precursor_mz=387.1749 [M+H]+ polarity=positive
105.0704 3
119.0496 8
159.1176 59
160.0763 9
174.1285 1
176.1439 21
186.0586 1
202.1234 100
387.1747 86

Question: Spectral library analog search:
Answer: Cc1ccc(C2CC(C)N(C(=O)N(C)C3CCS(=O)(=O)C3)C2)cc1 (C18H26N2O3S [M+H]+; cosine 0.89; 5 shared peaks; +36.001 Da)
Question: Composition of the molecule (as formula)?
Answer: C21H26N2O3S
Question: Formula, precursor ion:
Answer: C21H27N2O3S+
Question: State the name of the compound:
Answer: N-[(2-methanesulfonylphenyl)methyl]-2-methyl-4-(4-methylphenyl)pyrrolidine-1-carboxamide
Question: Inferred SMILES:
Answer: Cc1ccc(C2CC(C)N(C(=O)NCc3ccccc3S(C)(=O)=O)C2)cc1
Question: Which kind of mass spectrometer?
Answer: Bruker timsTOF Pro 2
Question: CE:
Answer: 20 eV
Question: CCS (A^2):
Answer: 197.4
